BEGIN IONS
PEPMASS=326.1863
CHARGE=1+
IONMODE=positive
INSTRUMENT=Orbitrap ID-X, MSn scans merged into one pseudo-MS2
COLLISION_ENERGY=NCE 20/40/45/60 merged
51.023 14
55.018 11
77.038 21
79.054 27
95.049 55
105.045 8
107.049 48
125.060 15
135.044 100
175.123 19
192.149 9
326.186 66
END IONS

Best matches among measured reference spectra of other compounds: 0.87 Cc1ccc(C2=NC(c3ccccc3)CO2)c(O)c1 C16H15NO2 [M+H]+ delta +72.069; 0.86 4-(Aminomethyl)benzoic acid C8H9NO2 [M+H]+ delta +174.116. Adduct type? [M+H]+. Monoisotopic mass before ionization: 325.1790. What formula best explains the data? C19H23N3O2. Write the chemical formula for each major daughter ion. 135.044 C8H7O2+; 107.049 C7H7O+; 95.049 C6H7O+; 79.054 C6H7+; 77.038 C6H5+. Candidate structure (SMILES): Cc1ccc(O)cc1C(=O)N1CCCC2c3ncn(C)c3CCC21.
